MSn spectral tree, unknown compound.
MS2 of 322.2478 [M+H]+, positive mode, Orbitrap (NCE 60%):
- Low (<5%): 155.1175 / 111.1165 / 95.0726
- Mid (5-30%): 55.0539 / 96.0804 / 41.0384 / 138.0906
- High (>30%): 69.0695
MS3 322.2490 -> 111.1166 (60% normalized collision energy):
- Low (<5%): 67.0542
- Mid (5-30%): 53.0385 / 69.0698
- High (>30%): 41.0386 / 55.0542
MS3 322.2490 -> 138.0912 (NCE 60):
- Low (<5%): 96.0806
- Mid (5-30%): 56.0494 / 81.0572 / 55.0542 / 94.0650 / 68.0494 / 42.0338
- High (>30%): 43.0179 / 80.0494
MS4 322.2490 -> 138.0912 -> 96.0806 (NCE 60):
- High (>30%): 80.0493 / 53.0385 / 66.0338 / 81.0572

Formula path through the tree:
C18H32N3O2+ -(C10H17N3O2)-> C8H15+
C18H32N3O2+ -(C10H20N2O)-> C8H12NO+ -(C2H2O)-> C6H10N+
Formula	C18H31N3O2
Smiles	Cc1noc(C)c1C(C)CNC(=O)N(C)C1CCC(C)(C)CC1
